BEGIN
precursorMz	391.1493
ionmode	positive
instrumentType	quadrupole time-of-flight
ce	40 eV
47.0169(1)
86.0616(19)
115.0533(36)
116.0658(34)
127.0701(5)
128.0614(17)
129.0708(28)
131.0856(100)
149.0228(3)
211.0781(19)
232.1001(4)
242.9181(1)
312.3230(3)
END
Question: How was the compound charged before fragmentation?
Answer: [M+H]+
Question: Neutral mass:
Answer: 390.1413
Question: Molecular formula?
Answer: C20H23FN2O3S
Question: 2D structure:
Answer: O=S(=O)(c1cc(NCc2ccccc2C2CC2)ccc1F)N1CCOCC1
